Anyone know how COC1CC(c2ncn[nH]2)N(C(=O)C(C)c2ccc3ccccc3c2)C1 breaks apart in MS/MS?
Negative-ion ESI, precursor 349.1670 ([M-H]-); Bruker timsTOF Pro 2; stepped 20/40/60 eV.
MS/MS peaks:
93.021 [0.040] C3HN4-, 108.057 [0.085] C5H6N3-, 118.041 [0.021] C6H4N3-, 133.052 [0.053] C6H5N4-, 135.068 [0.235] C6H7N4-, 155.087 [0.025] C12H11-, 161.047 [0.034] C7H5N4O-, 167.094 [1.000] C7H11N4O-, 317.140 [0.036] C19H17N4O-, 349.166 [0.718] C20H21N4O2-
